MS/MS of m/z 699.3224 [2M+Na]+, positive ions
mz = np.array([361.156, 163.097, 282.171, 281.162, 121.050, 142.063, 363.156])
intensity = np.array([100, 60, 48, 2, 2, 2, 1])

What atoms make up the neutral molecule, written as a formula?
C17H26N2O3S
Functional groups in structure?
amide; aniline nitrogen; sulfonamide; benzene ring; long alkyl chain
Propose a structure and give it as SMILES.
C1CCCCCN(C(=O)CN(c2ccccc2C)S(C)(=O)=O)C1
MS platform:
Bruker timsTOF Pro 2
Energy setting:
60 eV
CCS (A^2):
257.7
